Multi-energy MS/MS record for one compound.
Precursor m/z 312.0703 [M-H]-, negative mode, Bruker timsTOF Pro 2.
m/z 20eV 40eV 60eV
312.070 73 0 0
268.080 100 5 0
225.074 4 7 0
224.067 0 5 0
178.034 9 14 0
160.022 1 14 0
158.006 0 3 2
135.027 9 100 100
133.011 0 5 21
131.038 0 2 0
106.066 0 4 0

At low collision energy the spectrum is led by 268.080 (C16H14NOS-); at high energy, 135.027 (C8H7S-) takes over.
Suggest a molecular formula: C17H15NO3S. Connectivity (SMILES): O=C(O)c1ccc(CNC(=O)C2CSc3ccccc32)cc1.
